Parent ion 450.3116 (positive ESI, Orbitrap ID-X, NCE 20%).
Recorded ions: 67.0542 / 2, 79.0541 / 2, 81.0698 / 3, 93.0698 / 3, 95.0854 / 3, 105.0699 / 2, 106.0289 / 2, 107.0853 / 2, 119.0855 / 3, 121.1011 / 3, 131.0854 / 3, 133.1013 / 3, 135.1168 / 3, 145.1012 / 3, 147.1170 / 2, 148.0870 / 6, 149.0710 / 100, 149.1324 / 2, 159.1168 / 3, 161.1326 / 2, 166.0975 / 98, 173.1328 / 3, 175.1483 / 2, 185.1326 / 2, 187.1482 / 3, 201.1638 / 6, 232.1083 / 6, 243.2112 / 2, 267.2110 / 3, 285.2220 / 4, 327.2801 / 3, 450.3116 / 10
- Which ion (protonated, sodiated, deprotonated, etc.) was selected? [M+H]+
- Which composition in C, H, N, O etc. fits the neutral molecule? C28H39N3O2
- Name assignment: Nicodicosapent
- Structure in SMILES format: N(CCNC(=O)CCCC=CCC=CCC=CCC=CCC=CCC)C(=O)c1cccnc1
